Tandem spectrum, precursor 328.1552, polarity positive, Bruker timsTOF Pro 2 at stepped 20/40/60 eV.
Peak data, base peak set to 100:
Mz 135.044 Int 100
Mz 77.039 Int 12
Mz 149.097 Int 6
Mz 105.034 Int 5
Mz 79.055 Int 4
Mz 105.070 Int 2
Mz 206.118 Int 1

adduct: [M+H]+
formula: C19H21NO4
smiles: Cc1ccc(OC(C)C(=O)NCc2ccc3c(c2)OCO3)cc1C
name: N-[(1,3-dioxaindan-5-yl)methyl]-2-(3,4-dimethylphenoxy)propanamide
